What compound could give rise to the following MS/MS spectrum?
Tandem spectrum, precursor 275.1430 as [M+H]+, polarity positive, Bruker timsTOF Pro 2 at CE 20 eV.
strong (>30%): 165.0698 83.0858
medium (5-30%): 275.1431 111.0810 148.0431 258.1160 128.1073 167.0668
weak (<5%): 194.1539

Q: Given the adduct [M+H]+, what is the neutral mass? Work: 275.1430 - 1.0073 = 274.1357 Da.
Tolerance 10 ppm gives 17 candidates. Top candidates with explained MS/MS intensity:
C20H18O -0.2 ppm, 84%
C10H16F2N6O +1.3 ppm, 99%
C12H22N2O3S +2.2 ppm, 97%
C13H15FN6 +5.5 ppm, 88%
Equal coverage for C12H22N2O3S and C10H16F2N6O in the MS/MS; the formula we report is C12H22N2O3S (+2.2 ppm, RDBE 3).
Working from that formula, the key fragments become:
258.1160 C12H20NO3S+, loss of ammonia (H3N)
165.0698 C5H13N2O2S+, loss of C7H10O
148.0431 C5H10NO2S+, loss of C7H13NO
128.1073 C7H14NO+, loss of C5H9NO2S
111.0810 C7H11O+, loss of C5H12N2O2S
83.0858 C6H11+, loss of C6H12N2O3S
Parts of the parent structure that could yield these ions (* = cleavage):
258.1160 *S(=O)(=O)CC1CCCN1C(=O)C1CCCCC1
165.0698 *N1CCCC1CS(N)(=O)=O
128.1073 *N(*)C(=O)C1CCCCC1
111.0810 *C(=O)C1CCCCC1
Output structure NS(=O)(=O)CC1CCCN1C(=O)C1CCCCC1, formula C12H22N2O3S.
